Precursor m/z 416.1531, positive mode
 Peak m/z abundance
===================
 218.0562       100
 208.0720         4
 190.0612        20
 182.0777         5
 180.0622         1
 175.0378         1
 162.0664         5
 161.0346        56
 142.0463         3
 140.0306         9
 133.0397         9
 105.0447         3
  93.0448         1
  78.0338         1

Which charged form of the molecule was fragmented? [M+H]+. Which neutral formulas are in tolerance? C20H19F2N5O3 (+0.5 ppm), C14H29N3O7S2 (+2.7 ppm), C16H26N5O4PS (+3.6 ppm), C10H26ClF3N7O3P (-4.1 ppm), C15H28ClFN3O5P (+4.6 ppm); 75 CHNOPSFCl formulas within 5 ppm. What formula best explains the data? C20H19F2N5O3. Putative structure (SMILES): Cn1c(=O)c2cc(C(=O)NC3CCN(c4ccc(F)cc4F)C3)cnc2n(C)c1=O. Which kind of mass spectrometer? Orbitrap ID-X. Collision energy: NCE 60%.
